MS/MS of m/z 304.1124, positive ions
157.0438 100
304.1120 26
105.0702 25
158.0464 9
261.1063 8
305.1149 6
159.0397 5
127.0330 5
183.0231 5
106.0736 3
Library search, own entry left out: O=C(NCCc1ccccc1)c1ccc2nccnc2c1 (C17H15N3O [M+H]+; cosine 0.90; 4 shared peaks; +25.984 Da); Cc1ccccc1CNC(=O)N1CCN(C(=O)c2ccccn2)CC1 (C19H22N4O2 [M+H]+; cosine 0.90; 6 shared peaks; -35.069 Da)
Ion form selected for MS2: [M+H]+
Neutral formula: C15H17N3O2S
Major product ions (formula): 157.0438 C6H9N2OS+, 127.0330 C5H7N2S+, 105.0702 C8H9+
Sum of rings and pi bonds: 9
Please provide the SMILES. Cc1cccc(CNC(=O)Nc2nc3c(s2)COCC3)c1
What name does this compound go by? 1-[(3-methylphenyl)methyl]-3-{4H,6H,7H-pyrano[4,3-d][1,3]thiazol-2-yl}urea
Instrument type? Bruker timsTOF Pro 2
Collision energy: 20 eV
Collision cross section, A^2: 172.1
